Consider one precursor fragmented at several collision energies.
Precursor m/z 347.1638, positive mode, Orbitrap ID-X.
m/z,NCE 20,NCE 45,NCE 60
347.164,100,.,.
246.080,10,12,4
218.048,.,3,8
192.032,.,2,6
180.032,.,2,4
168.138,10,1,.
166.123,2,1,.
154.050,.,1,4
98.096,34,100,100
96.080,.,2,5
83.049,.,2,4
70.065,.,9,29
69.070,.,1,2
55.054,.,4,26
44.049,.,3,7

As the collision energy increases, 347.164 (C18H24ClN4O+) gives way to 98.096 (C6H12N+) as the dominant ion.
{"adduct": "[M+H]+", "formula": "C18H23ClN4O", "smiles": "C1OCCC1CN1CCC(Nc2ccc3cc(Cl)cnc3n2)CC1"}
